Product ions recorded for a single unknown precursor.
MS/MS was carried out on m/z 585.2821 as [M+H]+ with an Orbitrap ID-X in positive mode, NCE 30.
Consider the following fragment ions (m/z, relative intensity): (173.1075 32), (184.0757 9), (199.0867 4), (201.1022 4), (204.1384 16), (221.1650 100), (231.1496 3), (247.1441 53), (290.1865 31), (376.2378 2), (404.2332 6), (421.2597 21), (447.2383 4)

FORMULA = C32H36N6O5
SMILES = CC(Cc1c[nH]c2ccccc12)(NC(=O)Nc1ccc([N+](=O)[O-])cc1)C(=O)NCC1(c2ccc(OC)cn2)CCCCC1
